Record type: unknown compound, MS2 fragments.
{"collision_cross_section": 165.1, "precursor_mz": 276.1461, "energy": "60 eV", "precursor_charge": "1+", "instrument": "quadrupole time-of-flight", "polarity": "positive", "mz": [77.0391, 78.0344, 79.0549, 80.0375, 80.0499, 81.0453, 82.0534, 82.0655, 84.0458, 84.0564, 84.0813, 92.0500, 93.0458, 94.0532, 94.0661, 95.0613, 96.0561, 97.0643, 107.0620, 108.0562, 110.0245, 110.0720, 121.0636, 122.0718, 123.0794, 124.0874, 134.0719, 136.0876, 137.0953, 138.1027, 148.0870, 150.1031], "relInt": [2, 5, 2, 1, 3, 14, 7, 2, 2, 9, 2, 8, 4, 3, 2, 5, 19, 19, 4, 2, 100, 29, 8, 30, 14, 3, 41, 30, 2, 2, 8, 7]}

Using [M+H]+, the arithmetic 276.1461 - 1.0073 gives 275.1388 Da for M.
Candidates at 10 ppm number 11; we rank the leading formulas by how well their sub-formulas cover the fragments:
C13H17N5O2 +2.2 ppm, 100%
C10H18FN5O3 -2.0 ppm, 98%
C11H22N3O3P -3.8 ppm, 87%
C8H18ClN9 +5.3 ppm, 87%
The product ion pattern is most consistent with C13H17N5O2 (mass error +2.2 ppm, RDBE 8).
What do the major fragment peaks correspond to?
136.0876 C7H10N3+, loss of C6H8N2O2
134.0719 C7H8N3+, loss of C6H10N2O2
122.0718 C6H8N3+, loss of C7H10N2O2
110.0720 C5H8N3+, loss of C8H10N2O2
110.0245 C5H4NO2+, loss of C8H14N4
97.0643 C6H9O+, loss of C7H9N5O
96.0561 C4H6N3+, loss of C9H12N2O2
84.0564 C3H6N3+, loss of C10H12N2O2
81.0453 C4H5N2+, loss of C9H13N3O2
The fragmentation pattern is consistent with C1CCN(C(=O)c2cc(C)on2)C(c2n[nH]c(C)n2)C1, formula C13H17N5O2.
